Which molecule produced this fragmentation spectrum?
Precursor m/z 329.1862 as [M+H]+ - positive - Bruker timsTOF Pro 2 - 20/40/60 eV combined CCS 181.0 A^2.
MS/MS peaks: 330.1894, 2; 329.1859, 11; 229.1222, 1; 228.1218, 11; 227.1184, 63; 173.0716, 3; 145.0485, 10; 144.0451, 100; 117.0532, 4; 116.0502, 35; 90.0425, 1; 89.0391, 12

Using [M+H]+, the arithmetic 329.1862 - 1.0073 gives 328.1789 Da for M.
formula_candidates=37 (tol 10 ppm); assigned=C19H24N2O3; error=+0.7 ppm; rdbe=9
Given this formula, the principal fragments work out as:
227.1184 C14H15N2O+, loss of C5H10O2
173.0716 C10H9N2O+, loss of C9H16O2
144.0451 C9H6NO+, loss of C10H19NO2
116.0502 C8H6N+, loss of C11H19NO3
89.0391 C7H5+, loss of C12H20N2O3
These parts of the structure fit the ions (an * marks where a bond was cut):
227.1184 *C1CCN(C(=O)c2ccc(C)c(C#N)c2)CC1
144.0451 *C(=O)c1ccc(C)c(C#N)c1
116.0502 *c1ccc(C)c(C#N)c1
89.0391 *c1ccc(C)c(*)c1
Final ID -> Cc1ccc(C(=O)N2CCC(OCC3CCCO3)CC2)cc1C#N | C19H24N2O3
